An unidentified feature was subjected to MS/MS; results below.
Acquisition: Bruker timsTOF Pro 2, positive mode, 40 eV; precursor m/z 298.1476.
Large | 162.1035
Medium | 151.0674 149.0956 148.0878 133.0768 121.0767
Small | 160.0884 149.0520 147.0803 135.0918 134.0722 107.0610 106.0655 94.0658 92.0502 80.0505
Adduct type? [M+H]+. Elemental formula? C16H16FN5. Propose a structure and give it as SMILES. Cc1ncc2c(n1)CN(Cc1nc3c(F)cccc3[nH]1)CC2.
